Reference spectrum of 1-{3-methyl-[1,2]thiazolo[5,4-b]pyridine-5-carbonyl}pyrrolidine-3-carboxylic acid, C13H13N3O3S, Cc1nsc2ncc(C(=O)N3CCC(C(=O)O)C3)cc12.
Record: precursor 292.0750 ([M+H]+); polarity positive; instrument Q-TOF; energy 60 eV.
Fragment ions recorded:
intense (30-100%): 82.9951 110.0062 124.0217 149.0171 [C7H5N2S+] 151.0328 [C7H7N2S+] 179.0282 [C8H7N2OS+] | moderate (5-30%): 68.9790 78.0339 [C5H4N+] 80.0496 [C5H6N+] 97.0111 107.0604 107.9899 118.0528 119.0606 122.0064 136.0088 [C6H4N2S+]
Ion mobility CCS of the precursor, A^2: 166.3
